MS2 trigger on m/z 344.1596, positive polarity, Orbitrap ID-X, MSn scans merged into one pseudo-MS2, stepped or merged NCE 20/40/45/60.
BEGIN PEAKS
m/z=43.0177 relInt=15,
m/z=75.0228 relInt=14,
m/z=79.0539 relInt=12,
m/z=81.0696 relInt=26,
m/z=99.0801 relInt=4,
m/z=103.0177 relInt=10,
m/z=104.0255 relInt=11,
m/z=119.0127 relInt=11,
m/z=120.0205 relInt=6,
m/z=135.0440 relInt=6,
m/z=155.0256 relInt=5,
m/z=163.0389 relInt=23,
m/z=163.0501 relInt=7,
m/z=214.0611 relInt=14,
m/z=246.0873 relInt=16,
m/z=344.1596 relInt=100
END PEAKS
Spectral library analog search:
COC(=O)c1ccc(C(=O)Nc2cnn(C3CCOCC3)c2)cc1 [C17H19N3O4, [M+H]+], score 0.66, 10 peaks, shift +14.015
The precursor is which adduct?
[M+H]+
Neutral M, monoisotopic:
343.1532
Formulas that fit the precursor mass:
C13H21F4N3O3 (+1.2 ppm), C18H21N3O4 (-2.6 ppm), C10H23ClFN7O3 (-3.4 ppm); 24 CHNOPSFCl formulas within 5 ppm
What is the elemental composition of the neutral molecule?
C18H21N3O4
Structure, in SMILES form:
COC(=O)c1ccc(C(=O)Nc2cnn(CC3CCCCO3)c2)cc1
